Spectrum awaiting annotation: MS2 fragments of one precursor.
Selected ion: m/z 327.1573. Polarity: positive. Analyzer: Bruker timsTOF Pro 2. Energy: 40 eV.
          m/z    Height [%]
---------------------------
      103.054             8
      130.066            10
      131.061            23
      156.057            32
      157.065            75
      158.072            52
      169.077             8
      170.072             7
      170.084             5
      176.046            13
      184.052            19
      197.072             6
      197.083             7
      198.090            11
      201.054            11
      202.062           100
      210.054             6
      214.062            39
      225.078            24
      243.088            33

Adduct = [M+H]+
Formula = C16H18N6O2
Smiles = CCC(C)n1ncc2c(C(=O)O)cc(C=Cc3cn(C)nn3)nc21
